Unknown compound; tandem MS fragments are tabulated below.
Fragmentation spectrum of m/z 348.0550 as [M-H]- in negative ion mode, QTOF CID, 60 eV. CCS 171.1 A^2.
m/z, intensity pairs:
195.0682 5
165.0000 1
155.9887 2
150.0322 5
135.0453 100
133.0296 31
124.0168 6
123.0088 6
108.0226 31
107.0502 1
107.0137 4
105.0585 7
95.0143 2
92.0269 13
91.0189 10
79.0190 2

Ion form [M-H]-; neutral M computed as 348.0550 + 1.0073 = 349.0623.
Accurate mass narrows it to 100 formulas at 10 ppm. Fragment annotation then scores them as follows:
C16H15NO6S +0.8 ppm, 100%
C18H12N3O3P +1.9 ppm, 100%
C17H11N5O2S -3.1 ppm, 100%
C13H13F2NO8 +3.9 ppm, 100%
Coverage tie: C16H15NO6S and C18H12N3O3P. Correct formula C16H15NO6S, mass error +0.8 ppm, RDBE 10.
Interpreting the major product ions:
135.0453 C8H7O2-, loss of C8H7NO4S
133.0296 C8H5O2-, loss of C8H9NO4S
108.0226 C6H4O2-, loss of C10H10NO4S
92.0269 C6H4O-, loss of C10H10NO5S
91.0189 C6H3O-, loss of C10H11NO5S
Best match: O=C(O)Cc1cccc(NS(=O)(=O)c2cccc3c2OCCO3)c1 [C16H15NO6S]
